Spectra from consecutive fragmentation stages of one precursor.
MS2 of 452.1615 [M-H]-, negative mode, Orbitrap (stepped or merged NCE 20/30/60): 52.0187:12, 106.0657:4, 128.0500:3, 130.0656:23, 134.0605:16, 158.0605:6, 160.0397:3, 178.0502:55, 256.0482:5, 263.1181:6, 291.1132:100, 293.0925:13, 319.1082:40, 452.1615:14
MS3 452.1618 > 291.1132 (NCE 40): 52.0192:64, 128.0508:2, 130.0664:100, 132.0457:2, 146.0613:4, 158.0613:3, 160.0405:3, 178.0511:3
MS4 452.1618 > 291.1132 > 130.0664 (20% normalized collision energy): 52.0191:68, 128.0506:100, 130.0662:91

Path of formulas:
C27H22N3O4- -(C9H7NO2)-> C18H15N2O2- -(C9H7NO2)-> C9H8N-
Neutral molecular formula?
C27H23N3O4
Deduced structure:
Cc1ccccc1NC(=O)C1CCc2ccccc2N1C(=O)c1ccc2c(c1)C(=O)N(C)C2=O
